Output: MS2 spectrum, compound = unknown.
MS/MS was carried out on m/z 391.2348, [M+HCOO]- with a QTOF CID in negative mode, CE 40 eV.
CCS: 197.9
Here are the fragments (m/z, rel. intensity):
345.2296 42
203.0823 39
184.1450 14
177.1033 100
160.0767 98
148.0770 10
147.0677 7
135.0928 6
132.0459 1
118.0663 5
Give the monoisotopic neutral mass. 346.2369
Elemental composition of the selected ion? C20H31N4O4-
Product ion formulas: 345.2296 C19H29N4O2-; 203.0823 C11H11N2O2-; 184.1450 C9H18N3O-; 177.1033 C10H13N2O-; 160.0767 C10H10NO-; 148.0770 C9H10NO-; 135.0928 C8H11N2-; 118.0663 C8H8N-
Assignment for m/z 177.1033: C10H13N2O-
Which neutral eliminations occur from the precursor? CH2O2 (formic acid from the adduct) to 345.2296
Elemental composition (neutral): C19H30N4O2
Double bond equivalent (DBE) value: 7
Which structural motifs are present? amide, tertiary amine, urea, benzene ring, piperidine
Proposed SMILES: CCCN1CCC(NC(=O)NCCc2ccc(NC(C)=O)cc2)CC1
